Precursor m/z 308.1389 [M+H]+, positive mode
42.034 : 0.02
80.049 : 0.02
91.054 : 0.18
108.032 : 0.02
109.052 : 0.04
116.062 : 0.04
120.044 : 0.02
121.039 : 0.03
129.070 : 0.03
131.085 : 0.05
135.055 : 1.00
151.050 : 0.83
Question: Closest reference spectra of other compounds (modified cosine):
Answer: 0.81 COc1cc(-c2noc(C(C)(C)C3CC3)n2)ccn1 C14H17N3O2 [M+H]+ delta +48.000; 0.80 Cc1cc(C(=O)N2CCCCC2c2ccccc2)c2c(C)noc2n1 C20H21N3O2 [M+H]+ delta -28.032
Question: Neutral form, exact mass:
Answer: 307.1321
Question: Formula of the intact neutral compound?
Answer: C18H17N3O2
Question: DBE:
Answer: 12
Question: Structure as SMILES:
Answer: Cn1ccc(-c2noc(C(c3ccccc3)C3CC3)n2)cc1=O
Question: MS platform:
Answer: Orbitrap ID-X
Question: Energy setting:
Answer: NCE 60
